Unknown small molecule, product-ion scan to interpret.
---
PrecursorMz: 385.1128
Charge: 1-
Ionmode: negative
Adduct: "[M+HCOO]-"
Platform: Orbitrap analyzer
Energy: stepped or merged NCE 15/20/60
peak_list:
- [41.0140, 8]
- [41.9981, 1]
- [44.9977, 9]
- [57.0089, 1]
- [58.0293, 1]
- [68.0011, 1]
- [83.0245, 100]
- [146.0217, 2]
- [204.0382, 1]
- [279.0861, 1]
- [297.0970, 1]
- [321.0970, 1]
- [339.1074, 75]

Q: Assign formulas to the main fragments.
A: 339.1074 C15H14F3N4O2-; 83.0245 C3H3N2O-; 41.0140 CHN2-
Q: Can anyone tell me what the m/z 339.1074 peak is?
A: C15H14F3N4O2-
Q: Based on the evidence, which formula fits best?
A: C15H15F3N4O2
Q: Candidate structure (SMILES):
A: Cc1nc(C2(NC(=O)c3ccc(C(F)(F)F)nc3)CCCC2)no1
